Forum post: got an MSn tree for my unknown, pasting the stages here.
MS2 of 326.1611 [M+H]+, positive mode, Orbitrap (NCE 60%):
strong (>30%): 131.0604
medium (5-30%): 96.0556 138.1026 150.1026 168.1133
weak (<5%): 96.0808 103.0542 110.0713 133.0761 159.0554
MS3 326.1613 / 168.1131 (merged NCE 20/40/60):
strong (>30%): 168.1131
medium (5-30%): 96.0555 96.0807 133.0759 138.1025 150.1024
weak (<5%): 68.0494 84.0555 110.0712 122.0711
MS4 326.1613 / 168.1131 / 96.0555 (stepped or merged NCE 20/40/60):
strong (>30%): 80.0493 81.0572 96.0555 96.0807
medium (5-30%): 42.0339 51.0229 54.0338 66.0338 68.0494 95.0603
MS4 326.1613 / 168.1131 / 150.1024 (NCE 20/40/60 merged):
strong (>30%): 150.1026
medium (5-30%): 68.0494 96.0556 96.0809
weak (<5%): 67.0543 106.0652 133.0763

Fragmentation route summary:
C17H20N5O2+, minus C9H6N2O gives C8H14N3O+, minus C4H8O gives C4H6N3+
C17H20N5O2+, minus C9H6N2O gives C8H14N3O+, minus H2O gives C8H12N3+
{"formula": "C17H19N5O2", "smiles": "O=C(Cc1ccc2cn[nH]c2c1)Nc1cc(C2CCOCC2)[nH]n1"}
